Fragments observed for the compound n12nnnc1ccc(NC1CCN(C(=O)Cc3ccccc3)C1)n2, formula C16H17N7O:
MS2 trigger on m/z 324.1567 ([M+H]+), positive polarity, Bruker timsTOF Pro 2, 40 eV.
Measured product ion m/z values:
strong (>30%): 91.0551 [C7H7+]
medium (5-30%): 188.1063 [C12H14NO+] 148.0759 [C9H10NO+] 144.0581 121.0756 106.0647 [C7H8N+] 83.0606 [C4H7N2+] 70.0651 [C4H8N+]
weak (<5%): 188.0975 158.0955 [C11H12N+] 135.0663 134.0696 133.0772 129.0708 122.0718 121.0819 107.0600 [C6H7N2+] 104.0483 [C7H6N+] 72.0824 [C4H10N+] 68.0482 [C4H6N+]
